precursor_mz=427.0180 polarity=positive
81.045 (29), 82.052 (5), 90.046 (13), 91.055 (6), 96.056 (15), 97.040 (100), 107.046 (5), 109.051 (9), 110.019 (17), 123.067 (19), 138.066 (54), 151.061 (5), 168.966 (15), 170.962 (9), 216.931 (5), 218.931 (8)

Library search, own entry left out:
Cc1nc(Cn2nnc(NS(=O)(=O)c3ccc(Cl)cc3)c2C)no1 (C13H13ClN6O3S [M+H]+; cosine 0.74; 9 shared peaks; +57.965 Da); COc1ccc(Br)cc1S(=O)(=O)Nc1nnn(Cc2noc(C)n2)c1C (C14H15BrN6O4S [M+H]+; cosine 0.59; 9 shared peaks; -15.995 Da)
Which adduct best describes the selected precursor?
[M+H]+
Exact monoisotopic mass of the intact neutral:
426.0110
Which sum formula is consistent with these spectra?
C14H15BrN6O3S
What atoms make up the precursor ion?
C14H16BrN6O3S+
Functional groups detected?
sulfonamide, benzene ring, aryl bromide
Putative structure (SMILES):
Cc1nc(Cn2nnc(NS(=O)(=O)c3ccc(Br)c(C)c3)c2C)no1
Which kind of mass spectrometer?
Bruker timsTOF Pro 2
CE:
60 eV
Collision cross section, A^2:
190.1
